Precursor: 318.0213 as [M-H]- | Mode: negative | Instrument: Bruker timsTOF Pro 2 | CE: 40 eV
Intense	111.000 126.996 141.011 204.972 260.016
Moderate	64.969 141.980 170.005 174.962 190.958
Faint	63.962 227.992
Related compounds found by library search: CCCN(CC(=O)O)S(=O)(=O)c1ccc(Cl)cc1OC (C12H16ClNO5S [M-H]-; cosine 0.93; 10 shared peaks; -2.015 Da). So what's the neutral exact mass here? 319.0281. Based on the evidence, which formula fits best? C12H14ClNO5S. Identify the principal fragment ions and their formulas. 260.016 C10H11ClNO3S-, 204.972 C7H6ClO3S-, 141.011 C7H6ClO-, 126.996 C6H4ClO-, 111.000 C6H4Cl-. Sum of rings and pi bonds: 6. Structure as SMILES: C(=O)(O)CN(CC=C)S(=O)(=O)c1ccc(Cl)cc1OC.
